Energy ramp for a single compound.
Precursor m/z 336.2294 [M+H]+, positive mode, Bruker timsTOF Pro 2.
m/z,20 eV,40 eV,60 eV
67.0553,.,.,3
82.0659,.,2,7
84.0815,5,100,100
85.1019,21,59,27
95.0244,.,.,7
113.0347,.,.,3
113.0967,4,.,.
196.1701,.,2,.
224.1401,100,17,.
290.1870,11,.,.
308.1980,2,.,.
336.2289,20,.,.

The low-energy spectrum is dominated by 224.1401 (C11H18N3O2+), the high-energy spectrum by 84.0815 (C5H10N+).
{"fragments": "290.1870 C16H24N3O2+, 224.1401 C11H18N3O2+, 85.1019 C6H13+, 84.0815 C5H10N+", "formula": "C18H29N3O3", "smiles": "n1cc(C(=O)OCC)cn1C1CCN(C(=O)C(C)C(C)(C)C)CC1"}
